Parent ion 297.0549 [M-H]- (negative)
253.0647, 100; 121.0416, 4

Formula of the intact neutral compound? C12H14N2O5S
SMILES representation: O=C(O)c1cccc(C(=O)NC2CCCS(=O)(=O)C2)n1
Which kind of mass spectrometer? Bruker timsTOF Pro 2
CE: 20 eV
Collision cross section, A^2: 173.2
